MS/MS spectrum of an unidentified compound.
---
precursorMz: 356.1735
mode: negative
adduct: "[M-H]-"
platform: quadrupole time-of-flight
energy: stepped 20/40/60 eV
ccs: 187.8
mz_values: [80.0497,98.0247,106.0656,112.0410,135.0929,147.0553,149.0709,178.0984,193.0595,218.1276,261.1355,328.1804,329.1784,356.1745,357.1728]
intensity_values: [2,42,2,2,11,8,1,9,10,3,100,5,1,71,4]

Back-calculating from [M-H]-, 356.1735 + 1.0073 yields a neutral mass of 357.1808 Da.
Even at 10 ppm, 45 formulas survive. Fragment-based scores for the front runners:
C15H24FN5O4 -1.3 ppm, 97%
C18H23N5O3 +1.9 ppm, 97%
C13H24ClN9O +4.3 ppm, 97%
C12H24N9O2P +4.8 ppm, 97%
Fragment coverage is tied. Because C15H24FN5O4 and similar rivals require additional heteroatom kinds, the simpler C18H23N5O3 is chosen (+1.9 ppm; RDBE 10).
So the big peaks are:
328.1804 C17H22N5O2-, loss of carbon monoxide (CO)
261.1355 C13H17N4O2-, loss of C5H5NO
178.0984 C9H12N3O-, loss of C9H10N2O2
147.0553 C8H7N2O-, loss of C10H15N3O2
135.0929 C8H11N2-, loss of C10H11N3O3
98.0247 C4H4NO2-, loss of C14H18N4O
Answer: C18H23N5O3, Cc1ocnc1CNC(=O)C1CC(=O)N(C2CC2)C1c1cnn(C)c1C
